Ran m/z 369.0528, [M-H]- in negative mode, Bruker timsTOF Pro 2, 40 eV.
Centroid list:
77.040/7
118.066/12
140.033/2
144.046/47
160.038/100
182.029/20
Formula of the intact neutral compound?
C16H13F3N2O3S
2D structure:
O=C(Nc1ccc(C(F)(F)F)cc1)NC1CS(=O)(=O)c2ccccc21
